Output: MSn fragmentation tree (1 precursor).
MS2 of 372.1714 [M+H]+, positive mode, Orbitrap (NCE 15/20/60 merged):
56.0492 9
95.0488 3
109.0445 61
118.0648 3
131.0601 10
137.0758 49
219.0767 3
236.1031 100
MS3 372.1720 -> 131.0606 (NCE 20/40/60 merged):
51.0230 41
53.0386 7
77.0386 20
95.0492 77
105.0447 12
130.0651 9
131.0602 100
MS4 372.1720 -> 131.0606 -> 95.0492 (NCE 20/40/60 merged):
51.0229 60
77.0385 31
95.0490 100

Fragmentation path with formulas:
C20H23FN3O3+ -(C12H16FNO3)-> C8H7N2+
Formula	C20H22FN3O3
Smiles	CC(C)(NCC(O)Cn1c(-c2ccccc2)noc1=O)c1cccc(F)c1
